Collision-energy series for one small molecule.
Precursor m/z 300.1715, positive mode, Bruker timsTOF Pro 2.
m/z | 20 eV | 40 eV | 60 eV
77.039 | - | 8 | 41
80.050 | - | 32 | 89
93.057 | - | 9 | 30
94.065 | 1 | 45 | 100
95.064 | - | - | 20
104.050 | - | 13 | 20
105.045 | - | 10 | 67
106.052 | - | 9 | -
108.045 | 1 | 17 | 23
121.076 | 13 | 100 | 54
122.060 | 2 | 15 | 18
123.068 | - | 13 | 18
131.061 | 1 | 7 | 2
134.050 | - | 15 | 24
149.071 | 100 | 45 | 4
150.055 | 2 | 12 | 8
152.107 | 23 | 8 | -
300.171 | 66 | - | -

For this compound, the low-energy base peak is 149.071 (C8H9N2O+) and the high-energy base peak is 94.065 (C6H8N+).
Adduct	[M+H]+
Formula	C17H21N3O2
Smiles	c1c(C2CC2C(=O)N(C)c2ccccc2OCC)cnn1C
